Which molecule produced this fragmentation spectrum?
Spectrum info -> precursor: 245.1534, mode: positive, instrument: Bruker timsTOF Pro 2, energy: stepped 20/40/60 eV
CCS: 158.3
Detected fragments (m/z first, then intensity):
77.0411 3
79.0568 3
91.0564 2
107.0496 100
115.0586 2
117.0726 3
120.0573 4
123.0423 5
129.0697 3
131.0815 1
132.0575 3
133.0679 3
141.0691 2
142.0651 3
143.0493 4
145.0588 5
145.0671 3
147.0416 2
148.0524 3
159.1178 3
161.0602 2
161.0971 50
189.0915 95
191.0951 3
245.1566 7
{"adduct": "[M+H-H2O]+", "neutral_mass": "262.1569", "precursor_ion": "C16H21O2+", "fragments": "189.0915 C12H13O2+, 161.0971 C11H13O+, 107.0496 C7H7O+", "neutral_losses": "C4H8 (butene) to 189.0915", "formula": "C16H22O3", "rdbe": "6", "groups": "carboxylic acid, benzene ring", "smiles": "CC(C)COc1ccc(C2(C(=O)O)CCCC2)cc1"}
